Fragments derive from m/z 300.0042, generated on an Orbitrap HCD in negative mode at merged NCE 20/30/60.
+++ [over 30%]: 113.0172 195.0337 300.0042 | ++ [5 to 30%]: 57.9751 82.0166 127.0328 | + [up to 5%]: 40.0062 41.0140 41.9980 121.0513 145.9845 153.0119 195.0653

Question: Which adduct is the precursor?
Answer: [M-H]-
Question: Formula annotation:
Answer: C9H11N5OS3
Question: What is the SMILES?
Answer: N(C(=O)CSc1nccn1C)c1nnc(SC)s1
